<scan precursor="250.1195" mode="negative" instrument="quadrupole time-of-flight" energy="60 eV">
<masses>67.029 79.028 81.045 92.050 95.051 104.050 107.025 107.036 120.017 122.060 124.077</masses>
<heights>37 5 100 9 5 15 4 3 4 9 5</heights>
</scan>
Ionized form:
[M-H]-
Monoisotopic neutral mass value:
251.1270
Neutral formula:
C12H17N3O3
Report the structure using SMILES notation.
CC1CCCN(C(=O)c2cncn2C)C1C(=O)O
